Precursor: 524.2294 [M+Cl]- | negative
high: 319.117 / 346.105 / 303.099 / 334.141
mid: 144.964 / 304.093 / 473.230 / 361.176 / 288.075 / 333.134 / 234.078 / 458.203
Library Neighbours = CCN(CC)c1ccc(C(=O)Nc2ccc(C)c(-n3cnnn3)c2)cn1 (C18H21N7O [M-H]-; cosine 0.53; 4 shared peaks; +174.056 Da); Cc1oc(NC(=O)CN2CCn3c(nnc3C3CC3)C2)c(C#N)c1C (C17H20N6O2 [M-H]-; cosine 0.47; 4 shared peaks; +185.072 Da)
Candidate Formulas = C25H31N9O2 (-0.1 ppm), C25H45ClNO2PS (+0.6 ppm), C23H44N3O2PS2 (-2.6 ppm), C26H39ClF3NO2 (-4.4 ppm); 78 CHNOPSFCl formulas within 5 ppm
Formula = C25H31N9O2
Fragments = 473.230 C24H27N9O2-; 346.105 C17H12N7O2-; 334.141 C17H16N7O-; 303.099 C16H11N6O-; 234.078 C13H8N5-
Rdbe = 15
Smiles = C1CN(C(C)C(=O)Nc2cccc3c(-c4ccnc(Nc5cn(C)nc5OC)n4)c[nH]c23)CCN1C
Name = golidocitinib
Instrument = Orbitrap ID-X
Collision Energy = 60% (normalized)
